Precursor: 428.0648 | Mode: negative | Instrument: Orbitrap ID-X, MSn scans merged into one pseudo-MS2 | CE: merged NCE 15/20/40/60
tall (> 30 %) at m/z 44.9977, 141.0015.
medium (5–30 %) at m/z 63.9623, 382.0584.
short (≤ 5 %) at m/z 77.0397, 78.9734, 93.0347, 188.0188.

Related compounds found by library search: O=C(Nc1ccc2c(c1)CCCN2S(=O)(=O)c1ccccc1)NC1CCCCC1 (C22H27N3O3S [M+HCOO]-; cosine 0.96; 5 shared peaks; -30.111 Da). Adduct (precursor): [M+HCOO]-. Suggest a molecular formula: C17H18FNO4S2. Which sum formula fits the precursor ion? C18H19FNO6S2-. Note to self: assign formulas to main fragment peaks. 382.0584 C17H17FNO4S2-; 141.0015 C6H5O2S-; 63.9623 O2S-. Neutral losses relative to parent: CH2O2 (formic acid from the adduct) to 382.0584. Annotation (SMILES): O=S(=O)(c1ccccc1)C1CCN(S(=O)(=O)Cc2cccc(F)c2)C1.
